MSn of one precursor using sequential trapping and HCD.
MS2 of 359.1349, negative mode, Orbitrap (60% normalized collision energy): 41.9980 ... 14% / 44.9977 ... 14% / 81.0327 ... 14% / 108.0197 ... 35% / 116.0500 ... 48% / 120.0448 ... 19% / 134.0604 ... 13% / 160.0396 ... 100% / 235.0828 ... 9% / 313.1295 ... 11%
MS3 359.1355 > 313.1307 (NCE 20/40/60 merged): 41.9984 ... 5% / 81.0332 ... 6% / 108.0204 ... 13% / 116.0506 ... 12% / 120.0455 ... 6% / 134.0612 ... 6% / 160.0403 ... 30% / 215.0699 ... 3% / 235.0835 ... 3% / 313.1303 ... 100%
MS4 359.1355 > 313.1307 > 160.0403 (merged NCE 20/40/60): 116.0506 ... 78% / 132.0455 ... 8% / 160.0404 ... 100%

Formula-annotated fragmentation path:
C17H19N4O5- -(CH2O2)-> C16H17N4O3- -(C7H11N3O)-> C9H6NO2-
ADDUCT	[M+HCOO]-
FORMULA	C16H18N4O3
SMILES	O=C(CNC(=O)c1ccccc1)Nc1cnn(C2CCOC2)c1
